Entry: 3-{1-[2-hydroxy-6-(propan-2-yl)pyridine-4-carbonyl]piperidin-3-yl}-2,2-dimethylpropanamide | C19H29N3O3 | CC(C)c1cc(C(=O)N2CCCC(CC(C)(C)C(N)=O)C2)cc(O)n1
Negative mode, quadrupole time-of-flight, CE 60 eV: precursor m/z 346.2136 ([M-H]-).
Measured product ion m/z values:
**below 5%** 121.0552,162.0938,175.0521,328.2069
**5-30%** 94.0311,108.0465,205.0956,205.1005,301.1874
**above 30% of base peak** 108.0821,136.0773
